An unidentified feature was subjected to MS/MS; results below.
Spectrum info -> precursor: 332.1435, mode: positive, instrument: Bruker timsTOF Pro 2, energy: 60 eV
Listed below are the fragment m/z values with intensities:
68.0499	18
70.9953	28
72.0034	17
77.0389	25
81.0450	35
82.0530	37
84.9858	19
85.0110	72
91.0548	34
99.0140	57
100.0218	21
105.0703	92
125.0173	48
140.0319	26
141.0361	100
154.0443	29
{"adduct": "[M+H]+", "neutral_mass": "331.1354", "precursor_ion": "C17H22N3O2S+", "fragments": "125.0173 C5H5N2S+, 105.0703 C8H9+, 91.0548 C7H7+", "diagnostic_ions": "91.0548 = benzyl/tropylium; 77.0389 = phenyl", "formula": "C17H21N3O2S", "rdbe": "9", "groups": "amide; benzene ring", "smiles": "Cc1ccc(C(C)C)c(OCC(=O)Nc2nnc(C3CC3)s2)c1"}
